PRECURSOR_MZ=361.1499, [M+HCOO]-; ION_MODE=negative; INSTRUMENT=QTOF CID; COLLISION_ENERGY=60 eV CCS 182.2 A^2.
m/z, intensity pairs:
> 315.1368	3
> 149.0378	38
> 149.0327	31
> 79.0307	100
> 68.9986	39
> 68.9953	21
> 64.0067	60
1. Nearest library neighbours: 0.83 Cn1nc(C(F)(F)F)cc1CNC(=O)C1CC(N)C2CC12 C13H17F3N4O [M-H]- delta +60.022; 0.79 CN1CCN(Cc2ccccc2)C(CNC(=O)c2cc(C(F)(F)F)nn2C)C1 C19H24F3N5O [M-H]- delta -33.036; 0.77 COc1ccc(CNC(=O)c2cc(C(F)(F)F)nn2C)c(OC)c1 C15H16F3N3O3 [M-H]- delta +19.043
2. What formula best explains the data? C14H19F3N4O
3. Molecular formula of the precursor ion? C15H20F3N4O3-
4. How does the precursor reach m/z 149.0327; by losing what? C10H16N2O3
5. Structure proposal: Cn1nc(C(F)(F)F)cc1CNC(=O)C1CC2CC(N)C2C1
